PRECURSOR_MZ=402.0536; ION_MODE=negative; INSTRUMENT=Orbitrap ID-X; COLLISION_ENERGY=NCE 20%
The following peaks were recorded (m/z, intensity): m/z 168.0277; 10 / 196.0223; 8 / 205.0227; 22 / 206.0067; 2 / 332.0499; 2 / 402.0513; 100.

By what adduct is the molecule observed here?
[M-H]-
Q: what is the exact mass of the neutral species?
403.0603
Which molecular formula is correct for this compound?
C13H11F6N3O5
Precursor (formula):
C13H10F6N3O5-
Which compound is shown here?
Topilutamide
Annotation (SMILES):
CC(O)(CNC(=O)C(F)(F)F)C(=O)Nc1ccc([N+](=O)[O-])c(C(F)(F)F)c1
